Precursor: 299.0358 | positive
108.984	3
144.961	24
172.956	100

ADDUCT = [M+H]+
CANDIDATE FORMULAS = C13H12Cl2N2O2 (+3.2 ppm), C19H7ClN2 (-4.2 ppm), C10H8FN4O4P (+6.1 ppm); 73 CHNOPSFCl formulas within 10 ppm
FORMULA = C13H12Cl2N2O2
RDBE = 8
GROUPS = amide; benzene ring; aryl chloride
SMILES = Cc1cc(CN(C)C(=O)c2ccc(Cl)cc2Cl)no1
INSTRUMENT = Bruker timsTOF Pro 2
COLLISION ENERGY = 40 eV
CCS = 162.3
